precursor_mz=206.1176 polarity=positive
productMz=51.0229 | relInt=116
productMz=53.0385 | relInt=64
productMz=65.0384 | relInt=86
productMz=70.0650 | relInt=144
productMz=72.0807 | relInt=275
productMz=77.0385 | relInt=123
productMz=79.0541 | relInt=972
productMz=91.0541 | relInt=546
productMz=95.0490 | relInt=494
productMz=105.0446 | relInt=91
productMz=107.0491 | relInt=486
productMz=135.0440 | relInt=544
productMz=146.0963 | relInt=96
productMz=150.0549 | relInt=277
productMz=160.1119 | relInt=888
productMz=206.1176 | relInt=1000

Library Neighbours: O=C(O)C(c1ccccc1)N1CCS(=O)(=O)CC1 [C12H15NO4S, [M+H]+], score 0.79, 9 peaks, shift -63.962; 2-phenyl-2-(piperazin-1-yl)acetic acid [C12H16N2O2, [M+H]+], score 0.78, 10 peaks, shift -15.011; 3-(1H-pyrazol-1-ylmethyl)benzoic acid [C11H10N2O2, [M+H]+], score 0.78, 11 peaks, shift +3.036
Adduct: [M+H]+
Neutral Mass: 205.1103
Formula: C12H15NO2
Neutral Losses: CH2O2 (formic acid (or H2O + CO)) to 160.1119
Diagnostic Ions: 91.0541 = benzyl/tropylium, 77.0385 = phenyl, 70.0650 = pyrrolinium (proline/pyrrolidine immonium)
Groups: carboxylic acid, tertiary amine, benzene ring, pyrrolidine
Smiles: O=C(O)C(c1ccccc1)N1CCCC1
Instrument: Orbitrap ID-X, MSn scans merged into one pseudo-MS2
Collision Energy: NCE 20/30/40/45/60 merged
